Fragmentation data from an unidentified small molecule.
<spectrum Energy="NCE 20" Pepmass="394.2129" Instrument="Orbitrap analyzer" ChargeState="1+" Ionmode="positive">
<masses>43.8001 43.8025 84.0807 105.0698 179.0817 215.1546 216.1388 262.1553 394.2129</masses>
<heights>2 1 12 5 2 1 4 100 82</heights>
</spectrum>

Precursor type [M+H]+; M(neutral) = 394.2129 - 1.0073 = 393.2056 Da.
Within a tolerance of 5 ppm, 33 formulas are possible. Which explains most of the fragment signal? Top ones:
C16H27N9OS -0.8 ppm, 98%
C23H27N3O3 +1.0 ppm, 98%
C20H28FN3O4 -1.9 ppm, 98%
Tie-break: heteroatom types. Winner C23H27N3O3 (+1.0 ppm, RDBE 12); runner-up C16H27N9OS needs more element kinds.
Peak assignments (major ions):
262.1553 C14H20N3O2+, loss of C9H8O
216.1388 C14H18NO+, loss of C9H10N2O2
105.0698 C8H9+, loss of C15H19N3O3
84.0807 C5H10N+, loss of C18H18N2O3; tetrahydropyridinium (piperidine type)
Fragment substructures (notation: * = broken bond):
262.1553 *N1CCC(NC(=O)c2cc(C3CC3)[nH]c(=O)c2)CC1
216.1388 *C1CCN(C(=O)CCc2ccccc2)CC1
105.0698 *CCc1ccccc1
84.0807 *C1CCN(*)CC1
Annotation: O=C(NC1CCN(C(=O)CCc2ccccc2)CC1)c1cc(C2CC2)[nH]c(=O)c1, C23H27N3O3
